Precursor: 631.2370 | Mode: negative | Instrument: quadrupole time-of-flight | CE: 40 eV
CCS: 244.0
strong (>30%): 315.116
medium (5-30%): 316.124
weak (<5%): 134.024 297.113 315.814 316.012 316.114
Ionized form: [2M-H]-. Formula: C17H17FN2O3. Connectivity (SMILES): O=C(Nc1ccccc1O)c1ccc(N2CCOCC2)c(F)c1.
